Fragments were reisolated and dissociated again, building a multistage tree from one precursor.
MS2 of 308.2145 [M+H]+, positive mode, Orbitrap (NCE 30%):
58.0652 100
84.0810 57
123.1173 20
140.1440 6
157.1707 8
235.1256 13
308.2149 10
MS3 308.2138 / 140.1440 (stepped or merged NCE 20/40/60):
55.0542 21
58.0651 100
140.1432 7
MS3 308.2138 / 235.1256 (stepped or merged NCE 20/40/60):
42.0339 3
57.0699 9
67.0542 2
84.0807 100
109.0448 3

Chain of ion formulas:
C17H27FN3O+, minus C8H9FN2O gives C9H18N+
C17H27FN3O+, minus C4H11N gives C13H16FN2O+
Question: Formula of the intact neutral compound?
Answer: C17H26FN3O
Question: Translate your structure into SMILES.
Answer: CC1(C)CC(NC(=O)NCc2cccc(F)c2)CC(C)(C)N1
